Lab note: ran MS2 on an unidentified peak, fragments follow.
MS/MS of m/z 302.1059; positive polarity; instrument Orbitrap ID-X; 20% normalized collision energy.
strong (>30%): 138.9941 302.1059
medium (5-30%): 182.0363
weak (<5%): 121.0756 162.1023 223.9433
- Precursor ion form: [M+H]+
- Mass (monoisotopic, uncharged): 301.0982
- Give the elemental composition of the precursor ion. C16H17ClN3O+
- Major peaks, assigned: 182.0363 C9H9ClNO+; 138.9941 C7H4ClO+
- Formula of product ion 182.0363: C9H9ClNO+
- what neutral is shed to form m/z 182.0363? C7H8N2
- What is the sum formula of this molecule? C16H16ClN3O
- Ring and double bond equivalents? 10
- Which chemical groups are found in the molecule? amide, benzene ring, pyridine, piperazine, aryl chloride
- Which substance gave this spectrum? 1-(2-chlorobenzoyl)-4-(2-pyridinyl)piperazine
- Translate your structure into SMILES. O=C(c1ccccc1Cl)N1CCN(c2ccccn2)CC1
